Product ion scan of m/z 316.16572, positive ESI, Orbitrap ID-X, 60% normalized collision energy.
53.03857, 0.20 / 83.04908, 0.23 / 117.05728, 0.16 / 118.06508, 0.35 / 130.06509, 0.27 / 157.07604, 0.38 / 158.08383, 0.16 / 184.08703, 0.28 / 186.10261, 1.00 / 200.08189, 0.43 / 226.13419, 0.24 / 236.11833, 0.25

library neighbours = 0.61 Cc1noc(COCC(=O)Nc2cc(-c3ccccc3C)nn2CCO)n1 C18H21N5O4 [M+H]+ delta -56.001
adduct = [M+H]+
neutral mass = 315.1583
formula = C17H21N3O3
precursor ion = C17H22N3O3+
groups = amide; methoxy; benzene ring; pyrazole
smiles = COC1(C(=O)Nc2cc(C)n(-c3ccccc3)n2)CCOCC1
